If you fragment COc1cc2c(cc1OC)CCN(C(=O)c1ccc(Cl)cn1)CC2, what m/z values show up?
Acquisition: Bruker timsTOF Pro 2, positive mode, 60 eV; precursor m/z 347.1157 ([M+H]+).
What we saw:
76.0184|116;91.0545|26;111.9951|1000;115.0546|31;117.0704|39;133.0650|30;145.0651|72;159.0816|21;160.0827|49;161.0605|39
Ion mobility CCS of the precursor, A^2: 173.8
